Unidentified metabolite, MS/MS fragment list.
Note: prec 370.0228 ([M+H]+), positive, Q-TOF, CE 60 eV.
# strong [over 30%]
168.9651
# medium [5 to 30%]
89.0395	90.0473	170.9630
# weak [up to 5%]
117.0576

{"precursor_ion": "C14H17BrN3O2S+", "formula": "C14H16BrN3O2S", "rdbe": "8", "groups": "thioether, benzene ring, aryl bromide", "smiles": "O=c1[nH]nc(SCc2ccccc2Br)n1CC1CCCO1"}
